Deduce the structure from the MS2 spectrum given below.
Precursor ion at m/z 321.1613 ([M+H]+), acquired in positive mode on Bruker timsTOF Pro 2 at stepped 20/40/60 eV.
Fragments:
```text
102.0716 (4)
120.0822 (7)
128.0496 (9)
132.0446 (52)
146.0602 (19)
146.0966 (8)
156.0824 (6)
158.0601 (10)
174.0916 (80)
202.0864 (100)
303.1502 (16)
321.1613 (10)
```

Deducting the [M+H]+ adduct from the precursor gives 321.1613 - 1.0073 = 320.1540 Da.
formula_candidates=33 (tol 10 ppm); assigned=C17H21FN2O3; error=+1.3 ppm; rdbe=8
Going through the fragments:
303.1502 C17H20FN2O2+, loss of water (H2O)
202.0864 C12H12NO2+, loss of C5H10FNO
174.0916 C11H12NO+, loss of C6H10FNO2
146.0602 C9H8NO+, loss of C8H14FNO2
132.0446 C8H6NO+, loss of C9H16FNO2
These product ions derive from O=C1Nc2ccccc2CC1CCC(=O)N1CC(F)CC1CO, molecular formula C17H21FN2O3.
